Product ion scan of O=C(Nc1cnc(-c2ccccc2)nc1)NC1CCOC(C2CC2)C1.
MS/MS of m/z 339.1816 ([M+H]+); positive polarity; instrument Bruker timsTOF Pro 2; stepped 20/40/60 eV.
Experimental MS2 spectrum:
74.060 ; intensité 21
79.054 ; intensité 21
93.009 ; intensité 24
104.050 ; intensité 51
116.050 ; intensité 27
120.020 ; intensité 31
123.081 ; intensité 26
143.061 ; intensité 22
145.076 ; intensité 141
171.056 ; intensité 28
172.088 ; intensité 279
198.067 ; intensité 1000
271.120 ; intensité 30
339.182 ; intensité 384
